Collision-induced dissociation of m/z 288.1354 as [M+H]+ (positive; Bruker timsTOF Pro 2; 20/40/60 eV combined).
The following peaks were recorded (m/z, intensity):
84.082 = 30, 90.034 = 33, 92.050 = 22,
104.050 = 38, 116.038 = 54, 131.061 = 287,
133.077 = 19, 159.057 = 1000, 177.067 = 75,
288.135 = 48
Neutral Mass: 287.1270
Precursor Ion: C15H18N3O3+
Fragments: 177.067 C9H9N2O2+; 159.057 C9H7N2O+; 131.061 C8H7N2+; 116.038 C7H4N2+; 90.034 C6H4N+
Formula: C15H17N3O3
Rdbe: 9
Groups: ester; amide; benzene ring; pyrrolidine; imidazole
Smiles: Cn1cnc2cc(C(=O)OCC(=O)N3CCCC3)ccc21
